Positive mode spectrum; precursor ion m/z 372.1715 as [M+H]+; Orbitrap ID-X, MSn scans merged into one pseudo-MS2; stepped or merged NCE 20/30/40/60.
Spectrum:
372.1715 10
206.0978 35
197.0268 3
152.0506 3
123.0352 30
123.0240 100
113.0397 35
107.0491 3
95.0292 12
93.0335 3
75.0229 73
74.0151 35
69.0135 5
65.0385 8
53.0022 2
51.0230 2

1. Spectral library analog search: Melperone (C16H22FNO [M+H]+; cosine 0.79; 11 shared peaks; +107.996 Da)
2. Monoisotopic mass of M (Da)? 371.1645
3. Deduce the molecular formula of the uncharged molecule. C20H22FN3O3
4. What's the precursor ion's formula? C20H23FN3O3+
5. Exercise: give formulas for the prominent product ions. 206.0978 C12H13FNO+; 152.0506 C8H7FNO+; 123.0240 C7H4FO+; 95.0292 C6H4F+; 75.0229 C6H3+; 65.0385 C5H5+
6. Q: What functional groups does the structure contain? amide; benzene ring; piperidine; aryl fluoride
7. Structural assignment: O=C(NC1CCN(C(=O)c2ccccc2F)CC1)c1onc2c1CCCC2
